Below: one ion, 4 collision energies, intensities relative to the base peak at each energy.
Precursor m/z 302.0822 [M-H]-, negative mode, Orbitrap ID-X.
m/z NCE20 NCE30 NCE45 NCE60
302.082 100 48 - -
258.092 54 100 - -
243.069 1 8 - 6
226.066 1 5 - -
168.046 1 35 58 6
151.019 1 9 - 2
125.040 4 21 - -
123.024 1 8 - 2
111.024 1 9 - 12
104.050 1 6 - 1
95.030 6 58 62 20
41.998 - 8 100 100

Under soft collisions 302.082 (C16H13FNO4-) leads; under hard collisions 41.998 (CNO-) leads.
1. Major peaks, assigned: 258.092 C15H13FNO2-, 41.998 CNO-
2. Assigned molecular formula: C16H14FNO4
3. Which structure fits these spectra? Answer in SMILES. COc1ccc(F)cc1C(=O)NCc1ccc(C(=O)O)cc1
